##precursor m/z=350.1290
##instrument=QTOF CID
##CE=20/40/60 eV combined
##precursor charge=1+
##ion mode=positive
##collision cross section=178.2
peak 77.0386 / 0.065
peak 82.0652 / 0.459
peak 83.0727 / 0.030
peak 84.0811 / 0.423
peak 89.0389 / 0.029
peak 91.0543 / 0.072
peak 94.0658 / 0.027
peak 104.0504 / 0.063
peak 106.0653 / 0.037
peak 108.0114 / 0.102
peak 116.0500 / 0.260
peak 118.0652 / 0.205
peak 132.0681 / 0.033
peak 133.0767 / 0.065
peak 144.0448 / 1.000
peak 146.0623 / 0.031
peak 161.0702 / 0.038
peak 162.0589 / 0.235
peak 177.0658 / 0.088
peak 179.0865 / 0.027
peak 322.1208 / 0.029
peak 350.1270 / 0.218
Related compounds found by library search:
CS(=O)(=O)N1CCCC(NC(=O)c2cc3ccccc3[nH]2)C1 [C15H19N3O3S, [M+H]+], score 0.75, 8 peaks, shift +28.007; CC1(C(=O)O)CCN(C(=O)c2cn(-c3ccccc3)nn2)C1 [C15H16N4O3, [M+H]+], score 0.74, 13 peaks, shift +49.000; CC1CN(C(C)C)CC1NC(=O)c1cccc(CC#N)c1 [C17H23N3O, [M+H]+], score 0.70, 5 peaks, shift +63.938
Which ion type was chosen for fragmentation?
[M+H]+
Determine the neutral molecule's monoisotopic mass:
349.1209
Which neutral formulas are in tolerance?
C15H19N5O3S (+2.5 ppm), C14H21ClFN3O4 (+3.6 ppm), C15H22ClF2N3S (+7.5 ppm); 80 CHNOPSFCl formulas within 10 ppm
Based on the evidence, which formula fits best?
C15H19N5O3S
Determine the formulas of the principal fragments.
162.0589 C6H12NO2S+, 146.0623 C6H12NOS+, 108.0114 C2H6NO2S+, 84.0811 C5H10N+, 82.0652 C5H8N+, 77.0386 C6H5+
Inferred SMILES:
CS(=O)(=O)N1CCC(NC(=O)c2cn(-c3ccccc3)nn2)CC1
